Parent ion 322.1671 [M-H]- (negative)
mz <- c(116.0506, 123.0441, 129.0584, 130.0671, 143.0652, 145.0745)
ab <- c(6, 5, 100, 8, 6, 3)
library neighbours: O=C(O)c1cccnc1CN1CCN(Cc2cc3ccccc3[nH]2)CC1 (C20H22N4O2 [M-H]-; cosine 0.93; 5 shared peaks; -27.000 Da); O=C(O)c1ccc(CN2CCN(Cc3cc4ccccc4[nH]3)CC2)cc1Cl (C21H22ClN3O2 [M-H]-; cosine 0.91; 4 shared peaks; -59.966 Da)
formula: C18H21N5O
groups: amide; secondary amine; benzene ring; indole; pyrazole
smiles: NC(=O)c1cnn2c1CC(CNCc1cccc3[nH]ccc13)CC2
instrument: Bruker timsTOF Pro 2
collision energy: 60 eV
ccs: 172.7
